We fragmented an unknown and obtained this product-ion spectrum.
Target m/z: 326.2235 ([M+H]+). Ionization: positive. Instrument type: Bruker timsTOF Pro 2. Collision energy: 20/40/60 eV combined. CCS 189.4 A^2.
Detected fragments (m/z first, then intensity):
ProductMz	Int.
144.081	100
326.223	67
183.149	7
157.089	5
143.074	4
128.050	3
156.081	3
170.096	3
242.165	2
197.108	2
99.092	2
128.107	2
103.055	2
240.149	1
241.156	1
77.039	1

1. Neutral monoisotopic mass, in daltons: 325.2154
2. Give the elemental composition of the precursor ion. C20H28N3O+
3. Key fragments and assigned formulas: 183.149 C10H19N2O+, 157.089 C11H11N+, 144.081 C10H10N+, 143.074 C10H9N+, 128.050 C9H6N+
4. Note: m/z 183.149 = C10H19N2O+
5. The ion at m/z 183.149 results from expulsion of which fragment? C10H9N
6. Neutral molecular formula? C20H27N3O
7. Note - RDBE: 9
8. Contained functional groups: amide, tertiary amine, benzene ring, pyridine, piperazine
9. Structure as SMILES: Cc1cc(CN2CCN(C(=O)C(C)(C)C)CC2)c2ccccc2n1
